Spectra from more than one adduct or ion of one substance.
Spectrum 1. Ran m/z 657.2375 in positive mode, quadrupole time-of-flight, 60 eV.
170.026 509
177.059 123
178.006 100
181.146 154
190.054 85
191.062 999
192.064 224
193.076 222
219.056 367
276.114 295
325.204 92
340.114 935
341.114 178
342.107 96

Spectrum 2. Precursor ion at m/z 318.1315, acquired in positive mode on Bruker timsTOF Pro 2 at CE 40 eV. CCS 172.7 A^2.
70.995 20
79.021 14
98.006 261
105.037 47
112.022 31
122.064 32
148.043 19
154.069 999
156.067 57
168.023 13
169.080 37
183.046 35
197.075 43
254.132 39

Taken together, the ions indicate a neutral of 317.1241 from 657.2375 as [2M+Na]+; 317.1242 from 318.1315 as [M+H]+.
FORMULA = C13H23N3O2S2
FRAGMENTS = from the [M+H]+ precursor, 254.132 C12H20N3OS+; 197.075 C9H13N2OS+; 154.069 C8H12NS+; 105.037 C4H9OS+; 98.006 C4H4NS+
SMILES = c1(CNC(=O)NC(C)CS(C)=O)csc(C(C)(C)C)n1
